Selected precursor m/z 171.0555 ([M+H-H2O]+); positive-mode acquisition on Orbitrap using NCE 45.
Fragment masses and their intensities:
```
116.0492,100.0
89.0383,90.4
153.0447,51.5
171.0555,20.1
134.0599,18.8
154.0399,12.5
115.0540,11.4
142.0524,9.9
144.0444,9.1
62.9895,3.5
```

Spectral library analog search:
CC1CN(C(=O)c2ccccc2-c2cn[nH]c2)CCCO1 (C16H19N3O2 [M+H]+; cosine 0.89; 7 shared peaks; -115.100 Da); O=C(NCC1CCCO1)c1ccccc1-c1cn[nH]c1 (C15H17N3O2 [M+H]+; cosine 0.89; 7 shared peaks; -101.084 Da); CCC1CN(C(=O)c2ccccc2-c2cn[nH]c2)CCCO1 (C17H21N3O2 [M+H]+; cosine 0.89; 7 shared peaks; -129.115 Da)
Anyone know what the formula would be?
C10H8N2O2
What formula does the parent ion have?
C10H7N2O+
Write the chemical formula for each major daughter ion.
153.0447 C10H5N2+; 142.0524 C9H6N2+; 89.0383 C7H5+
How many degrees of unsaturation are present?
8
Any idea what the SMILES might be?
O=C(O)c1ccccc1-c1cn[nH]c1
What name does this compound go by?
2-(1H-pyrazol-4-yl)benzoic acid
